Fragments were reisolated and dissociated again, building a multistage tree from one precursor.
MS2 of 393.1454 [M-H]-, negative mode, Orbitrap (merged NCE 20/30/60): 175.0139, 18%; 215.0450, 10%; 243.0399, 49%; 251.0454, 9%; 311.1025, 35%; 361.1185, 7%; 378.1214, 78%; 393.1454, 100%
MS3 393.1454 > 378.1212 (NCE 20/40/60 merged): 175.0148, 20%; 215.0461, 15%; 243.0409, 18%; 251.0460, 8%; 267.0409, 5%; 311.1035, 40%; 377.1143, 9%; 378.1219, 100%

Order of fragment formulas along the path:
C22H21N2O5- -(CH3)-> C21H18N2O5-
Assigned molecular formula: C22H22N2O5. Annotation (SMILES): CCCOc1cccc(C(=O)Nc2cc(NC(=O)c3ccco3)ccc2OC)c1.
